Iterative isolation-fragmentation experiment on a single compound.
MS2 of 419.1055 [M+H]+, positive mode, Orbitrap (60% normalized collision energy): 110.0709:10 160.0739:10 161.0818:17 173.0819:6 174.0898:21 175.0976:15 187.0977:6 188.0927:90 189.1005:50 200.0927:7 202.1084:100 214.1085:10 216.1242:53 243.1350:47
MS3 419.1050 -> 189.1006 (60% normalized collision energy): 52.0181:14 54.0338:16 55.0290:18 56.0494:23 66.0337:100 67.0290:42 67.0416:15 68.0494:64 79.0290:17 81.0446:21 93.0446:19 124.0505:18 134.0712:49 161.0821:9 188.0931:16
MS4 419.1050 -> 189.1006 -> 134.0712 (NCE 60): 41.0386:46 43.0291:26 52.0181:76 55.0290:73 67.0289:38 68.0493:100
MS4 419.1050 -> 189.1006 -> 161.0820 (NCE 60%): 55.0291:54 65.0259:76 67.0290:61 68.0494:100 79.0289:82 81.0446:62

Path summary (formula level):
C18H20ClN6O2S+ -(C9H9ClNO2S)-> C9H11N5+ -(CH2N)-> C8H9N4+
FORMULA: C18H19ClN6O2S
SMILES: O=S(=O)(c1cccc(Cl)c1)N1CCN(c2cnn3c(C4CC4)nnc3c2)CC1
NAME: 1-(3-CHLOROBENZENESULFONYL)-4-{3-CYCLOPROPYL-[1,2,4]TRIAZOLO[4,3-B]PYRIDAZIN-7-YL}PIPERAZINE
